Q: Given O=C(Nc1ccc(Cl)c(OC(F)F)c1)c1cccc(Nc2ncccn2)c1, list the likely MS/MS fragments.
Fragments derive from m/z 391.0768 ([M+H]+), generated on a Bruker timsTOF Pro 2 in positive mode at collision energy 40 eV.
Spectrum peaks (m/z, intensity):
351.0636 [2.9] (C18H12ClN4O2+)
323.0695 [11.3] (C17H12ClN4O+)
306.0517 [6.5]
305.0586 [12.7] (C17H10ClN4+)
296.0586 [3.2]
287.0930 [8.1] (C17H11N4O+)
270.0438 [5.8]
260.0818 [4.9]
253.0168 [5.1]
227.0369 [2.8] (C13H8ClN2+)
198.0667 [92.5] (C11H8N3O+)
192.0032 [6.9] (C7H5ClF2NO+)
172.0873 [16.9] (C10H10N3+)
170.0719 [100.0]
